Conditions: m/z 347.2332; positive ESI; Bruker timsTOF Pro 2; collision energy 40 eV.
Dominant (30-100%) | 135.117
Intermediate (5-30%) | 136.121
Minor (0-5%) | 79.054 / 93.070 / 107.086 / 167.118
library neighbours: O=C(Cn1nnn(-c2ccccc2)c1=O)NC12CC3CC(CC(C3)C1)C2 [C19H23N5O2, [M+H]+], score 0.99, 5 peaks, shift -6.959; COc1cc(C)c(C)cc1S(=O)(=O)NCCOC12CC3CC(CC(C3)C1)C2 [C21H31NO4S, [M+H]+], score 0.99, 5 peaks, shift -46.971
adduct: [M+H]+
candidate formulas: C20H30N2O3 (+0.8 ppm), C18H35O4P (-4.0 ppm), C18H27FN6 (-6.4 ppm), C20H30F4 (-7.0 ppm), C16H34N4S2 (+9.9 ppm); 19 CHNOPSFCl formulas within 10 ppm
formula: C20H30N2O3
smiles: O=C(N1CCN(C(=O)C23CC4CC(CC(C4)C2)C3)CC1)C1(O)CCC1
